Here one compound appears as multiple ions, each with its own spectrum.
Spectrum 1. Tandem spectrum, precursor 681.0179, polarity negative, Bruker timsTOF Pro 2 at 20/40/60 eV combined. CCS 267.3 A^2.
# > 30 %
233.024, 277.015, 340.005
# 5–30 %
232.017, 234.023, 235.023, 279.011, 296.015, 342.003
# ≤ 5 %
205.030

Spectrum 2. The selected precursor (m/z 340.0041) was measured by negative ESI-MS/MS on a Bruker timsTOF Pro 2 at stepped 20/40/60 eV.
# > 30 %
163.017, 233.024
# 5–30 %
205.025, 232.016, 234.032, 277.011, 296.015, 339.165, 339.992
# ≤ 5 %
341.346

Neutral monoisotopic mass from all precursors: 341.0126 from 681.0179 as [2M-H]-, 341.0114 from 340.0041 as [M-H]-.
Formula: C14H12ClNO5S
Fragments: from the [2M-H]- precursor, 340.005 C14H11ClNO5S-; 296.015 C13H11ClNO3S-; 232.017 C12H7ClNO2-
Smiles: CS(=O)Cc1cc(NC(=O)c2cc(C(=O)O)co2)ccc1Cl
